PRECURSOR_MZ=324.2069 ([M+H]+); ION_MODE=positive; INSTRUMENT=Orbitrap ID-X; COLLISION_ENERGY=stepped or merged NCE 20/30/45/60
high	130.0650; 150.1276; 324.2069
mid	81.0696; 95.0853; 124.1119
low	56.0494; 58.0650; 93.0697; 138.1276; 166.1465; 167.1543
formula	C20H25N3O
smiles	O=C(Cc1c[nH]c2ccccc12)N1CC(N2CC3CCCC3C2)C1
